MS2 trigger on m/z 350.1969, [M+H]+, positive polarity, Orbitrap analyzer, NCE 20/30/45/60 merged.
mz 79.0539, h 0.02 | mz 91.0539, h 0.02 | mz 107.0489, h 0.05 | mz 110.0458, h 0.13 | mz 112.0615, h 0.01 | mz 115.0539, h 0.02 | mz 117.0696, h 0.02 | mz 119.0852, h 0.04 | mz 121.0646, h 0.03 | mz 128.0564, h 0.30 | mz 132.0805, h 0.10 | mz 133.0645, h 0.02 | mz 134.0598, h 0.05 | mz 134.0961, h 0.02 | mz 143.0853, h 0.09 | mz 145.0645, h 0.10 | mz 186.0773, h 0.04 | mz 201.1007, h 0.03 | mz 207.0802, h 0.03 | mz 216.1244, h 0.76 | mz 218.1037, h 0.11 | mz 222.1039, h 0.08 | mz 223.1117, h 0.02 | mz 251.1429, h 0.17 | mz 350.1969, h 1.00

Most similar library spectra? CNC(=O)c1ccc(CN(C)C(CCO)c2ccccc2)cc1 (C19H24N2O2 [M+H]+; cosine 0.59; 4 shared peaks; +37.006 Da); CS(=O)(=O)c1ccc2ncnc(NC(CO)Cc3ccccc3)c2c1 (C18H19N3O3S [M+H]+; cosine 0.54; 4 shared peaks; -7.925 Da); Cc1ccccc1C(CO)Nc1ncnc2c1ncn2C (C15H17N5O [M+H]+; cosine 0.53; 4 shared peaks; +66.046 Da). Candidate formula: C20H23N5O. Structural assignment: CCc1ccc(C2CC(c3ccccc3OC)n3nc(N)nc3N2)cc1.
